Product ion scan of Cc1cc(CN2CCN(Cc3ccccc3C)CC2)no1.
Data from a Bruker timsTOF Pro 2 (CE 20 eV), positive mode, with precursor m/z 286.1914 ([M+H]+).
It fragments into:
Abundant [above 30% of base peak]	105.0703 [C8H9+] / 286.1921 [C17H24N3O+]
Less abundant [5-30%]	99.0923 [C5H11N2+] / 180.1136 [C9H14N3O+] / 203.1548 [C13H19N2+]
Low abundance [below 5%]	84.0689 [C4H8N2+] / 138.1032 [C7H12N3+] / 204.1503
